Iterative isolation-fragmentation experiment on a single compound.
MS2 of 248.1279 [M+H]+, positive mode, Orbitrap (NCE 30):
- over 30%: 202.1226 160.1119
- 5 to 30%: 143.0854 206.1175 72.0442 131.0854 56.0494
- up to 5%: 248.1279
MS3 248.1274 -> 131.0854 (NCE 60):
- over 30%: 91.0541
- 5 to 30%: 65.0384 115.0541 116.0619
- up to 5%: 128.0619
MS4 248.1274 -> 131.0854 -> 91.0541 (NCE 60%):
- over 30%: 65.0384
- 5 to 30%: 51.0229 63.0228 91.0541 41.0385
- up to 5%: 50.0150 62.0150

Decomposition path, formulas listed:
C14H18NO3+ -(C4H7NO3)-> C10H11+ -(C3H4)-> C7H7+
FORMULA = C14H17NO3
SMILES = CC(=O)N1CCC(C(=O)O)(c2ccccc2)CC1
NAME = 1-acetyl-4-phenylpiperidine-4-carboxylic acid
